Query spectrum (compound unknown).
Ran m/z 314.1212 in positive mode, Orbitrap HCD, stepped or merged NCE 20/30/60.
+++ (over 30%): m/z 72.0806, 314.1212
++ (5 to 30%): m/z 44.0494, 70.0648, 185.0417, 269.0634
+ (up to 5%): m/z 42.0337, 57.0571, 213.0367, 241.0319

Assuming [M+H]+, subtracting the adduct gives 314.1212 - 1.0073 = 313.1139 Da for the neutral.
Of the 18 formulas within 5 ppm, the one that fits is C18H19NO2S (+0.9 ppm, RDBE 10).
Going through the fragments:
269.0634 C16H13O2S+, loss of dimethylamine or ethylamine (C2H7N)
185.0417 C12H9S+, loss of C6H11NO2
72.0806 C4H10N+, loss of C14H10O2S
70.0648 C4H8N+, loss of C14H12O2S
44.0494 C2H6N+, loss of C16H14O2S
Everything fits C1C(=O)c2ccc(OCCN(C)C)cc2Sc2ccccc21, a C18H19NO2S molecule.
